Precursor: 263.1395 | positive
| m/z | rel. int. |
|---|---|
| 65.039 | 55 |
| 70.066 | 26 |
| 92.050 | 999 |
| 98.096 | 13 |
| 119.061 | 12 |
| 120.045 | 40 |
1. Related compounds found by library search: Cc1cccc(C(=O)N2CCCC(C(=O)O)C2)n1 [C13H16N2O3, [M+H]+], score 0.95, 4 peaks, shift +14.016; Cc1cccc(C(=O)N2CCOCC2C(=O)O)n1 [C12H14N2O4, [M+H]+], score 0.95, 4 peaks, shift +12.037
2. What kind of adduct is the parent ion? [M+H]+
3. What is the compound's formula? C14H18N2O3
4. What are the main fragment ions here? 120.045 C7H6NO+, 92.050 C6H6N+
5. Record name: 3-[N-cyclopropyl-1-(6-methylpyridin-2-yl)formamido]-2-methylpropanoic acid
6. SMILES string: Cc1cccc(C(=O)N(CC(C)C(=O)O)C2CC2)n1
7. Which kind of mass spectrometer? Bruker timsTOF Pro 2
8. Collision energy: 40 eV
9. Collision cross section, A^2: 155.9
